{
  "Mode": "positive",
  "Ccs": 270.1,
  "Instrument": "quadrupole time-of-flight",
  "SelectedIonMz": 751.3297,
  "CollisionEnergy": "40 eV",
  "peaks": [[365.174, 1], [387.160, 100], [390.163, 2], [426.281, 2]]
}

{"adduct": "[2M+Na]+", "neutral_mass": "364.1699", "formula": "C21H21FN4O"}
